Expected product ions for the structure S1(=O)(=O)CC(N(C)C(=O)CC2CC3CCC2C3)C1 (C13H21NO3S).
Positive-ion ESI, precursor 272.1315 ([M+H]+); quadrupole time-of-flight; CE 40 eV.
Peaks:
Mass: 67.0548 81.0704 95.0859 98.0608 107.0864 109.1020 112.0768 113.0846 126.0918 136.0437 136.0776 140.1072 150.0932 164.1075 166.1238 178.1238 192.1394 206.1548
Intensity: 0.10 0.10 0.40 0.21 0.07 1.00 0.08 0.26 0.05 0.03 0.06 0.06 0.03 0.04 0.14 0.83 0.09 0.10
Ion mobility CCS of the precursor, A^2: 166.3
